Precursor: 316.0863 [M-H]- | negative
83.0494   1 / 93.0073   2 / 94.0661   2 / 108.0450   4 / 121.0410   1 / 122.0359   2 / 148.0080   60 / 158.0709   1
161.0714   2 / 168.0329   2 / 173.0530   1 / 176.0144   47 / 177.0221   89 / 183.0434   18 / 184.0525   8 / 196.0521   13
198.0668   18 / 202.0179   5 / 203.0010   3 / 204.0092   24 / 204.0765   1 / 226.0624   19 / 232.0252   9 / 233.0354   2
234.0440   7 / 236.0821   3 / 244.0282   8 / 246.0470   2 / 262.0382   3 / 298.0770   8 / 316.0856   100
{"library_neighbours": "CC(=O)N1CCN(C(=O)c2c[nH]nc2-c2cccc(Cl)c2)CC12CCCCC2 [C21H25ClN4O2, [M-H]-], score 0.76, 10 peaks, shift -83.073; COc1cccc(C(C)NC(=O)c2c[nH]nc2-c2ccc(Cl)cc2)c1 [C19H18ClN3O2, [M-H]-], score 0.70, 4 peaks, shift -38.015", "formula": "C16H16ClN3O2", "fragments": "298.0770 C16H13ClN3O-; 226.0624 C12H8N3O2-; 198.0668 C11H8N3O-; 196.0521 C11H6N3O-; 177.0221 C9H6ClN2-", "smiles": "O=C(c1c[nH]nc1-c1cccc(Cl)c1)N1CC(O)C2(CC2)C1", "instrument": "Bruker timsTOF Pro 2", "collision_energy": "40 eV", "ccs": "186.4"}
